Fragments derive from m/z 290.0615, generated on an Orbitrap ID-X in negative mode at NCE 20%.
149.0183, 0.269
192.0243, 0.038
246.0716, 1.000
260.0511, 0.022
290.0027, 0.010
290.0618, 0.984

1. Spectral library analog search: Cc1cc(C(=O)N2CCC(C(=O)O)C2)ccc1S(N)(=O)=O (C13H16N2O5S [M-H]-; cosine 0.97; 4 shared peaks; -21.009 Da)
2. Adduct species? [M-H]-
3. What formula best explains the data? C13H13N3O3S
4. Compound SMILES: Cc1nsc2ncc(C(=O)N3CCC(C(=O)O)C3)cc12
